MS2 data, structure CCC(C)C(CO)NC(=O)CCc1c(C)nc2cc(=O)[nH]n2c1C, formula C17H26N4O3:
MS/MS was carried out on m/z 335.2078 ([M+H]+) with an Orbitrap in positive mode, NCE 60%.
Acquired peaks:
<Mz>55.0542 83.0854 121.0760 148.0870 176.0820 190.0976 218.0926 236.1031</Mz>
<rel_int>8 2 5 15 100 3 7 4</rel_int>
